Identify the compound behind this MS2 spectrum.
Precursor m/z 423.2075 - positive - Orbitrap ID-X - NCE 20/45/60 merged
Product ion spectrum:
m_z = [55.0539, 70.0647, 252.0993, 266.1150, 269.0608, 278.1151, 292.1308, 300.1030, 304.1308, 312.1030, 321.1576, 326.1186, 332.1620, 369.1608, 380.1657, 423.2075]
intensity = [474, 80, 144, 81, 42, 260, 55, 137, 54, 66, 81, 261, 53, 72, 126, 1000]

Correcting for [M+H]+, the parent compound comes out at 423.2075 - 1.0073 = 422.2002 Da.
Within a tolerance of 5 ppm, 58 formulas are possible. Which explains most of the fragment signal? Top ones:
C21H26N8S +0.3 ppm, 96%
C23H29F3N2S -0.3 ppm, 96%
C18H35N2O5PS -0.5 ppm, 96%
C17H31FN4O5S +0.7 ppm, 96%
Fragment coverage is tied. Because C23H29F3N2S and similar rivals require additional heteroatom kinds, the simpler C21H26N8S is chosen (+0.3 ppm; RDBE 13).
Explaining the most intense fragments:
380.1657 C19H22N7S+, loss of C2H5N
369.1608 C17H21N8S+, loss of C4H6
326.1186 C15H16N7S+, loss of C6H11N
321.1576 C16H17N8+, loss of C5H10S
312.1030 C14H14N7S+, loss of C7H13N
266.1150 C13H12N7+, loss of C8H15NS
252.0993 C12H10N7+, loss of C9H17NS
70.0647 C4H8N+, loss of C17H19N7S
55.0539 C4H7+, loss of C17H20N8S
Portions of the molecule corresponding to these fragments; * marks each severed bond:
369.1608 *Nc1ncnc2c(Nc3ccccc3SC)nc(N3CCNCC3)nc12
321.1576 *Nc1ncnc2c(Nc3ccccc3*)nc(N3CCNCC3)nc12
70.0647 *NCC1CC1
55.0539 *CC1CC1
Structural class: Diazinanes / Piperazines
The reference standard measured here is KHK-IN-1, C21H26N8S, CSc1ccccc1Nc1nc(N2CCNCC2)nc2c(NCC3CC3)ncnc12.
